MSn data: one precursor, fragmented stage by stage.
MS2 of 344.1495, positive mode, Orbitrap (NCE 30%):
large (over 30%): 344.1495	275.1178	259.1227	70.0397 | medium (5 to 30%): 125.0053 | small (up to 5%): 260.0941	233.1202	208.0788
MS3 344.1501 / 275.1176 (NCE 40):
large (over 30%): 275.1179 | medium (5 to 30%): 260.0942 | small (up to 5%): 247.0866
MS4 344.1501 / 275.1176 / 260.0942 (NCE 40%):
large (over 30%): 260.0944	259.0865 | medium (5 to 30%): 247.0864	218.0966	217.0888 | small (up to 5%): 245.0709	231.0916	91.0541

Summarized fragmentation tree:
C20H18N5O+, minus C2H3N3 gives C18H15N2O+, minus CH3 gives C17H12N2O+
Q: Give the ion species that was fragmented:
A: [M+H]+
Q: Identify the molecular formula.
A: C20H17N5O
Q: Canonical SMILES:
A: c1cc(CC)ccc1-c1cc(C(=O)Nn2cnnc2)c2ccccc2n1
